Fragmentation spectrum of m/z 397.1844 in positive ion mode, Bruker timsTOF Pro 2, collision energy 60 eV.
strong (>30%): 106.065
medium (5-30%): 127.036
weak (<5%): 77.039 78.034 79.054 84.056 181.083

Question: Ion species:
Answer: [M+H]+
Question: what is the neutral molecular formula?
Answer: C22H22F2N4O
Question: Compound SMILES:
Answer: O=C(Nc1ccn(CCc2ccncc2)n1)C1(c2ccc(F)cc2F)CCCC1
